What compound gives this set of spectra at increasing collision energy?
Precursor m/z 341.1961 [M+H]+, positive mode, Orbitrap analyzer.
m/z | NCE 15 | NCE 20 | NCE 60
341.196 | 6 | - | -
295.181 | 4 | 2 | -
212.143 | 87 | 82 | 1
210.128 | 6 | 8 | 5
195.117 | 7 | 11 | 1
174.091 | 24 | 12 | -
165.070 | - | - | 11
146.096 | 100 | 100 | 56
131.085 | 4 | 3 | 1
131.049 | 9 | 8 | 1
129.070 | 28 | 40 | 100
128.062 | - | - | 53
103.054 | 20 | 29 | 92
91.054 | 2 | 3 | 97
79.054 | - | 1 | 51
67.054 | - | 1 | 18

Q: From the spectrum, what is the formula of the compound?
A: C19H24N4O2
Q: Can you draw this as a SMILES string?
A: O=C(NC1CC1)C(c1ccccc1)n1cc(C2(O)CCCCC2)nn1
